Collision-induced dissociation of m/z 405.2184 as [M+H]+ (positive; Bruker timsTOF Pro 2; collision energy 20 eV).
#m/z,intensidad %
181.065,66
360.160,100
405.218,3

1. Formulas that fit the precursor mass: C18H28N8OS (+1.1 ppm), C25H28N2O3 (+2.8 ppm), C15H26F2N8O3 (+3.8 ppm), C11H33N8O4PS (+7.0 ppm); 87 CHNOPSFCl formulas within 10 ppm
2. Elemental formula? C25H28N2O3
3. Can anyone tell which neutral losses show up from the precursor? C2H7N (dimethylamine or ethylamine) to 360.160
4. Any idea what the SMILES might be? COc1ccc(C(CNC(=O)c2ccc(-c3ccccc3)cc2)N(C)C)cc1OC
5. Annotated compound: N-[2-(3,4-dimethoxyphenyl)-2-(dimethylamino)ethyl]-[1,1'-biphenyl]-4-carboxamide
